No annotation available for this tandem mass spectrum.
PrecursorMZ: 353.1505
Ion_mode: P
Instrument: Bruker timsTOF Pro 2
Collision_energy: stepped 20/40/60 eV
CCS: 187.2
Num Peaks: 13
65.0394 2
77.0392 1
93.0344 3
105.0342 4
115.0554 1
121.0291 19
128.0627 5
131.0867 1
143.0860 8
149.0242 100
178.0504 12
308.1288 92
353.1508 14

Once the [M+H]+ adduct is accounted for, M = 353.1505 - 1.0073 = 352.1432 Da.
Against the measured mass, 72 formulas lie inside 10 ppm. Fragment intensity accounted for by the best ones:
C15H23F3N2O2S 0.0 ppm, 95%
C13H20N8O2S +0.7 ppm, 100%
C20H20N2O4 +2.6 ppm, 100%
C15H21ClN6O2 +5.0 ppm, 100%
Coverage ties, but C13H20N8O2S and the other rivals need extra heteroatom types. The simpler C20H20N2O4 is right (+2.6 ppm; RDBE 12).
The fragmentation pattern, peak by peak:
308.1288 C19H18NO3+, loss of formamide (or NH3 + CO) (CH3NO)
178.0504 C9H8NO3+, loss of C11H13NO
149.0242 C8H5O3+, loss of C12H16N2O
143.0860 C11H11+, loss of C9H10N2O4
128.0627 C10H8+, loss of C10H13N2O4
121.0291 C7H5O2+, loss of C13H16N2O2
105.0342 C7H5O+, loss of C13H16N2O3; benzoyl
Formula C20H20N2O4 - structure NC(=O)C1(c2ccccc2)CCN(C(=O)c2ccc(C(=O)O)cc2)CC1.
